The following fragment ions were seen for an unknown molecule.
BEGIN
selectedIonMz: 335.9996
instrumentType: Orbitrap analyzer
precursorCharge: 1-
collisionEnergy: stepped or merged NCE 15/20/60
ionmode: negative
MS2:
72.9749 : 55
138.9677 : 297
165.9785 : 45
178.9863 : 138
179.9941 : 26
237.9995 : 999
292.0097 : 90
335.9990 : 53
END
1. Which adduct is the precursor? [M-H]-
2. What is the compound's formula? C14H11NO5S2
3. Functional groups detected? carboxylic acid, ester, amide, methoxy, thiophene
4. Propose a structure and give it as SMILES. COC(=O)c1sc(-c2cccs2)cc1NC(=O)C=CC(=O)O
